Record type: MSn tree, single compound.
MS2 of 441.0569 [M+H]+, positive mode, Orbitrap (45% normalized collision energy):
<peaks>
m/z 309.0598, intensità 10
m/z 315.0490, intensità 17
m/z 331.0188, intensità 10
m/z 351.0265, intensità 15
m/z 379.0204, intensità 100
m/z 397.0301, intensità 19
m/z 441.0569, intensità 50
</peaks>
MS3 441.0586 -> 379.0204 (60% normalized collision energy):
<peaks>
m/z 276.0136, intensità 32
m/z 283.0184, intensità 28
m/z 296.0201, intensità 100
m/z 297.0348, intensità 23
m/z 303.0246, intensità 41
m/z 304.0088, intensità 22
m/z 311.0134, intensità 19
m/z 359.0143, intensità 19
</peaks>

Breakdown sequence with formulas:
C18H13ClF3N4O4+ -(C2H6O2)-> C16H7ClF3N4O2+
1. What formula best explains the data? C18H12ClF3N4O4
2. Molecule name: Delafloxacin
3. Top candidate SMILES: Nc1nc(-n2cc(C(=O)O)c(=O)c3cc(F)c(N4CC(O)C4)c(Cl)c32)c(F)cc1F
